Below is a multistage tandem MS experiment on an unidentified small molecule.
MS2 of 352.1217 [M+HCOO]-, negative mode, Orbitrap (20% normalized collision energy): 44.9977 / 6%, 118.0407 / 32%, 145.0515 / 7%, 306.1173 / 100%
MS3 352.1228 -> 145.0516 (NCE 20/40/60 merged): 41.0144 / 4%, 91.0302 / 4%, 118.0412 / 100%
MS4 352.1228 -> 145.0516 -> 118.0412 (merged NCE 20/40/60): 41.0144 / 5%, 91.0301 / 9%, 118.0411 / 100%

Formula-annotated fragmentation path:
C15H16F2N5O3- -(C8H11F2NO3)-> C7H5N4- -(CHN)-> C6H4N3-
Formula	C14H15F2N5O
Smiles	O=C(NC1CCC(F)(F)CC1)c1cccnc1-n1cncn1
